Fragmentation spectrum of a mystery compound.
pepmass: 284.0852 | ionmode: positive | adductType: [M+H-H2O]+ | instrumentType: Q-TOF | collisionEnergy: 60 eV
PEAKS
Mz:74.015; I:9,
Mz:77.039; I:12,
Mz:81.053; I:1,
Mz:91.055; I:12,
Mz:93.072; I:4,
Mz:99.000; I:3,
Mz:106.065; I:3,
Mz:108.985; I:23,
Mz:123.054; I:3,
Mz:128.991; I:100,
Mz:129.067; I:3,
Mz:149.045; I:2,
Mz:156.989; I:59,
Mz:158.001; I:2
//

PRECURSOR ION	C14H16ClFNO2+
DIAGNOSTIC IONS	77.039 = phenyl
FORMULA	C14H17ClFNO3
RDBE	6
SMILES	C(=O)(NCC(CC(C)C)C(=O)O)c1cccc(F)c1Cl
NAME	2-{[(2-chloro-3-fluorophenyl)formamido]methyl}-4-methylpentanoic acid
